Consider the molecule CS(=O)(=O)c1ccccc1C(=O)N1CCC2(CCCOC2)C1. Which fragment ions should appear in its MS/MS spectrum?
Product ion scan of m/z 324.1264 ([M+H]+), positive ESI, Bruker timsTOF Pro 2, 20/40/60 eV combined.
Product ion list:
strong (>30%): 324.127 183.012
medium (5-30%): 185.009 151.993 104.026
weak (<5%): 121.028 120.021 109.029 92.026 91.055 81.034 80.026 76.031
